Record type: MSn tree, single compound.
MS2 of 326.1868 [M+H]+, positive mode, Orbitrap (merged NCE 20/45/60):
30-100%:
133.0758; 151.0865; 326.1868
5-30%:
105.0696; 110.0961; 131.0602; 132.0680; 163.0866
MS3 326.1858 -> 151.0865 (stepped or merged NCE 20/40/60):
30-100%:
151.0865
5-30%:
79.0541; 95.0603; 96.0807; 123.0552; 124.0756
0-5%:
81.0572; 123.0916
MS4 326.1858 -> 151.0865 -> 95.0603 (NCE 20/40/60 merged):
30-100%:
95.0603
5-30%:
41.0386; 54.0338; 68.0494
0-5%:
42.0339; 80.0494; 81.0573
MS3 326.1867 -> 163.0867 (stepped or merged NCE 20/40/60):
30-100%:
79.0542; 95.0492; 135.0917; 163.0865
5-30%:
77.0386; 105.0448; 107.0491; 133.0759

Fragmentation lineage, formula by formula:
C19H24N3O2+ -(C11H13NO)-> C8H11N2O+ -(C3H4O)-> C5H7N2+
C19H24N3O2+ -(C10H13NO)-> C9H11N2O+
- Assigned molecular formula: C19H23N3O2
- Predicted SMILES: O=C(Cn1cnc2c(c1=O)CCCC2)NCCCc1ccccc1
